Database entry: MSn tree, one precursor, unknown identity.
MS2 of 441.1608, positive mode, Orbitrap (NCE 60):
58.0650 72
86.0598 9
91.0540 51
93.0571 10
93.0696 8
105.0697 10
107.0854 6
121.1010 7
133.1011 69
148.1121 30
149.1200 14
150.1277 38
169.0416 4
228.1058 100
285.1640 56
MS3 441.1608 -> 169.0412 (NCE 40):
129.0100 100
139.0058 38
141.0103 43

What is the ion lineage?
C21H30ClN2O4S+ -(C12H20N2O3S)-> C9H10ClO+
Ionization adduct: [M+H]+
Chemical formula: C21H29ClN2O4S
Top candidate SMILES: CC(C)(Oc1ccc(Cl)cc1)C(=O)NC1C2CC3CC1CC(NS(C)(=O)=O)(C3)C2
